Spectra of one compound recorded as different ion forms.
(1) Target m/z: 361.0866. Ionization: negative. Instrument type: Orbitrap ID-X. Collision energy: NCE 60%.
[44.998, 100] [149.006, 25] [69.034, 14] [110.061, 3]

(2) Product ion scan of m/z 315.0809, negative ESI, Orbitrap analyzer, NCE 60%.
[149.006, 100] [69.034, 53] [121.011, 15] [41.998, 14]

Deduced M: 316.0884 from 361.0866 as [M+HCOO]-; 316.0882 from 315.0809 as [M-H]-.
FORMULA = C16H16N2O3S
FRAGMENTS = from the [M+HCOO]- precursor, 149.006 C8H5OS-, 110.061 C6H8NO-, 69.034 C4H5O-
SMILES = Cc1noc(C)c1CC(=O)NCc1cc(-c2ccco2)cs1
